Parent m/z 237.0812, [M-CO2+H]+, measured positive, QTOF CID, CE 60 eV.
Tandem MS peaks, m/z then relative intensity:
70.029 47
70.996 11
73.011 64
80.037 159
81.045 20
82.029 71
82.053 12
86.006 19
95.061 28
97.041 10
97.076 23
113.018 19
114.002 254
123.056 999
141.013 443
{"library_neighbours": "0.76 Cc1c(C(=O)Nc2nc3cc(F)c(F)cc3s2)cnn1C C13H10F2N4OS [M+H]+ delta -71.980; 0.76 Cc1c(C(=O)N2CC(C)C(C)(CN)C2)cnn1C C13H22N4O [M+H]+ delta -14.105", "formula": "C11H12N4O3S", "smiles": "c1(C(=O)Nc2nc(CC(=O)O)cs2)cc(C)nn1C"}
